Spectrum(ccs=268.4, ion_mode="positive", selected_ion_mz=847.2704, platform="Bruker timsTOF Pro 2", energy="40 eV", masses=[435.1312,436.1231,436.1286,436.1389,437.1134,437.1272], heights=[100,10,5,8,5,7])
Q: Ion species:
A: [2M+Na]+
Q: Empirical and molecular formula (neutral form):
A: C21H24N4OS2
Q: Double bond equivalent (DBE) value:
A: 12
